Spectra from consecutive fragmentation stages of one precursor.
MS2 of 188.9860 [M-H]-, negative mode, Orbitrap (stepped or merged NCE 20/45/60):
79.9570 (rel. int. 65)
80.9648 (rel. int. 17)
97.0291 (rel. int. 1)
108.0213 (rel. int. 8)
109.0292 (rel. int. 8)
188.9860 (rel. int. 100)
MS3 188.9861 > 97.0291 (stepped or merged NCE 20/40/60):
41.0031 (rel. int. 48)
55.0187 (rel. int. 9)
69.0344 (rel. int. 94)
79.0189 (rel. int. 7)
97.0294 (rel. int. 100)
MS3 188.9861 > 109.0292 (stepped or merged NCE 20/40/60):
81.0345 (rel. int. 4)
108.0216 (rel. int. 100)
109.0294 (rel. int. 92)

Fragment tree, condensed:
C6H5O5S- -(O3S)-> C6H5O2-
{"formula": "C6H6O5S", "smiles": "O=S(=O)(O)c1cc(O)ccc1O", "name": "2,5-Dihydroxybenzenesulfonic Acid"}
